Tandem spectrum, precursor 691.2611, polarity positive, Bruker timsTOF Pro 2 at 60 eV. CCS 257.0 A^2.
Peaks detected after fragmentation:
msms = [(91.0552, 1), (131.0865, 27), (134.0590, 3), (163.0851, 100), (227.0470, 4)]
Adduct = [2M+Na]+
Formula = C17H22N2O3S
Fragments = 163.0851 C7H12N2NaO+, 131.0865 C10H11+
Rdbe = 8
Groups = sulfone; benzene ring
Smiles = CC(C)(C)c1nc(CS(=O)(=O)C2CCCc3ccccc32)no1
